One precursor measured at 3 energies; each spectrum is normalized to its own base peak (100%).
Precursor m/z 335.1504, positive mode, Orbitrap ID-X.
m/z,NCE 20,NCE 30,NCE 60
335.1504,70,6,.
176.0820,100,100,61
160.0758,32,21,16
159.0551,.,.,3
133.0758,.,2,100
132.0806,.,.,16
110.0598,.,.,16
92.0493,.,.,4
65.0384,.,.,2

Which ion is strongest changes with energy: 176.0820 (C9H10N3O+) at the low end, 133.0758 (C8H9N2+) at the high end.
What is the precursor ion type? [M+H]+. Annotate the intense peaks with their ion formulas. 176.0820 C9H10N3O+; 160.0758 C10H10NO+; 133.0758 C8H9N2+; 132.0806 C9H10N+. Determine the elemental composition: C19H18N4O2. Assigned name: 6-methyl-N-[1-(2-oxo-2,3-dihydro-1H-indol-5-yl)ethyl]imidazo[1,2-a]pyridine-3-carboxamide. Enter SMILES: c1nc2ccc(C)cn2c1C(=O)NC(C)c1ccc2c(c1)CC(=O)N2.
